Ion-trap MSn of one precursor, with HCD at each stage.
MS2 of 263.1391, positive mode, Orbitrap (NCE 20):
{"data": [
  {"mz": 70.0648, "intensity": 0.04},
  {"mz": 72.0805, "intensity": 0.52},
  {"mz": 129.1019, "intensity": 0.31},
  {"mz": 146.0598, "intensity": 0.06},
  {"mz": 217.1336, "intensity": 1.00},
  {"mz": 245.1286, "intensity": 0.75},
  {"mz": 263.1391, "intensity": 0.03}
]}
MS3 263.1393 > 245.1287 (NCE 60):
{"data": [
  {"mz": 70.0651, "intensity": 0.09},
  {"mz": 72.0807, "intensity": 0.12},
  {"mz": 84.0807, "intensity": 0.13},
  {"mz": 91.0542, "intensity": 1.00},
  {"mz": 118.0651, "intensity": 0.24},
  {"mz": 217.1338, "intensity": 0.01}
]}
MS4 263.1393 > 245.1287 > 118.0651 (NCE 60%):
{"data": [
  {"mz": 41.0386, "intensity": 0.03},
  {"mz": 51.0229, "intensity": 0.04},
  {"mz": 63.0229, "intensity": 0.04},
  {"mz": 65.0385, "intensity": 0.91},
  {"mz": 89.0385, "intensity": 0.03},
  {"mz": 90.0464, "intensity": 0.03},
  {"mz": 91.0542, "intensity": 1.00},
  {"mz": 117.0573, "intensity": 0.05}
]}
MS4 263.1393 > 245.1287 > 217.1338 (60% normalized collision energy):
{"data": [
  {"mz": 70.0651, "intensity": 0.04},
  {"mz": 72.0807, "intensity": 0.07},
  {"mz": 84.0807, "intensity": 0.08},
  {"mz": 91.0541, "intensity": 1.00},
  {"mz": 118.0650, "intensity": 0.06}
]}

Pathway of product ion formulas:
C14H19N2O3+ -(H2O)-> C14H17N2O2+ -(C6H9NO2)-> C8H8N+
C14H19N2O3+ -(H2O)-> C14H17N2O2+ -(CO)-> C13H17N2O+
Q: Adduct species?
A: [M+H]+
Q: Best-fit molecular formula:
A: C14H18N2O3
Q: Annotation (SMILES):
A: O=C(NCC(=O)N1CCCC1)C(O)c1ccccc1
